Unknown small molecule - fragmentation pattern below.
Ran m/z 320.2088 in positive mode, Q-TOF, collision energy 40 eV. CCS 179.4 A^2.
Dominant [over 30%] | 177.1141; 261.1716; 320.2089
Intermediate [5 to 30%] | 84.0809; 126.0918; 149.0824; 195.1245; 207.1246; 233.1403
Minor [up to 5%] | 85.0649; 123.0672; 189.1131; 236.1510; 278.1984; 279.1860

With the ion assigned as [M+H]+, the free molecule has mass 320.2088 - 1.0073 = 319.2015.
Within 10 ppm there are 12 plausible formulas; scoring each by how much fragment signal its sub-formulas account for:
C13H26FN5O3 -1.4 ppm, 92%
C16H25N5O2 +2.2 ppm, 99%
C14H30N3O3P -3.0 ppm, 100%
C15H30ClN3O2 -3.5 ppm, 100%
C15H29NO6 +6.4 ppm, 97%
Fragments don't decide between C16H25N5O2 and C14H30N3O3P here. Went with C16H25N5O2 (+2.2 ppm, RDBE 7).
Peak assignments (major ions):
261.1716 C14H21N4O+, loss of C2H5NO
233.1403 C12H17N4O+, loss of C4H9NO
207.1246 C10H15N4O+, loss of C6H11NO
177.1141 C9H13N4+, loss of C7H13NO2
149.0824 C7H9N4+, loss of C9H17NO2
126.0918 C7H12NO+, loss of C9H14N4O
84.0809 C5H10N+, loss of C11H16N4O2; tetrahydropyridinium (piperidine type)
Cleavage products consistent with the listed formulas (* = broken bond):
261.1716 *C1CCCN(c2nccc(NC3CCCOC3)n2)C1
126.0918 *CCCC(C*)NC(C)=O
84.0809 *C1CCCN(*)C1
In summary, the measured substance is N(C(C)=O)C1CCCN(c2nccc(NC3CCCOC3)n2)C1, of composition C16H25N5O2.
